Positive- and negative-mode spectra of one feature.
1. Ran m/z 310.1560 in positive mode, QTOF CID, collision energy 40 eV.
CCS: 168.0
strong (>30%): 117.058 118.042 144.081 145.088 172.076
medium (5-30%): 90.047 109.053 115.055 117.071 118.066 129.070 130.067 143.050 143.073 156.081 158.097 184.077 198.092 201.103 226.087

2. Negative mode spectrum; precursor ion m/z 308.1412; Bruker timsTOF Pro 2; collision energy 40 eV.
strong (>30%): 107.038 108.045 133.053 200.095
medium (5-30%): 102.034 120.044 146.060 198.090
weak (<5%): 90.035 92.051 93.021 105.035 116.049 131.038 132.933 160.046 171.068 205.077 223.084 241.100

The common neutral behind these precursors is 309.1487 from 310.1560 as [M+H]+; 309.1485 from 308.1412 as [M-H]-.
What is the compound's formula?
C18H19N3O2
Peak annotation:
from the [M-H]- precursor, 200.095 C12H12N2O-, 146.060 C9H8NO-, 133.053 C8H7NO-, 108.045 C6H6NO-, 107.038 C6H5NO-
Annotated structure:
O(Cc1cccc(C(=O)NCC(C)C#N)c1)c1ccc(C)nc1
